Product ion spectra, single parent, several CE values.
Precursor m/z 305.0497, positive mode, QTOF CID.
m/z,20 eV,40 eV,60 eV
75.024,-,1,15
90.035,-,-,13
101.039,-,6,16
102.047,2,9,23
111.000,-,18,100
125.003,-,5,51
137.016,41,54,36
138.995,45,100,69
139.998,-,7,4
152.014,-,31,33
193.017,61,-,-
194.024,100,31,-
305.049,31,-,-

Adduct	[M+H]+
Formula	C15H10ClFN2O2
Smiles	Fc1ccccc1OCc1nnc(-c2ccc(Cl)cc2)o1
